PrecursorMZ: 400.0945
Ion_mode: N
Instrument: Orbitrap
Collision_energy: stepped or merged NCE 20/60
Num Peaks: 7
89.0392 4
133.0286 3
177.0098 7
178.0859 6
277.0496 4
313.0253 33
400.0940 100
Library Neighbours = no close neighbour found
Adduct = [M-H]-
Candidate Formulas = C10H22ClF2N3O9 (+1.3 ppm), C21H20ClNO5 (-3.1 ppm), C14H19N5O7S (+3.1 ppm), C18H19F3NO4P (+3.5 ppm), C14H25ClF5NS2 (-4.8 ppm); 88 CHNOPSFCl formulas within 5 ppm
Formula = C21H20ClNO5
Groups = phenol, alcohol, tertiary amine, benzene ring, pyrrolidine, aryl chloride
Smiles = CN1CCC(c2c(O)cc(O)c3c(=O)cc(-c4ccccc4Cl)oc23)C1CO
Name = riviciclib
